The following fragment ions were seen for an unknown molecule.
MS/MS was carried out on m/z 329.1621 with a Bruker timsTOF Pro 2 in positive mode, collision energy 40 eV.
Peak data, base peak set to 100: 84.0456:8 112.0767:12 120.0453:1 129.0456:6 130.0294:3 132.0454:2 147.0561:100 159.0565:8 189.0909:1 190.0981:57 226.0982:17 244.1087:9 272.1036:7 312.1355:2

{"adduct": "[M+H]+", "precursor_ion": "C17H21N4O3+", "fragments": "244.1087 C13H14N3O2+; 226.0982 C13H12N3O+; 190.0981 C10H12N3O+; 147.0561 C8H7N2O+; 112.0767 C6H10NO+", "formula": "C17H20N4O3", "smiles": "c1(CN(C)C(=O)C2CC(=O)N(CC)C2)nc2ccccc2c(=O)[nH]1", "name": "1-ethyl-N-methyl-5-oxo-N-[(4-oxo-3,4-dihydroquinazolin-2-yl)methyl]pyrrolidine-3-carboxamide"}
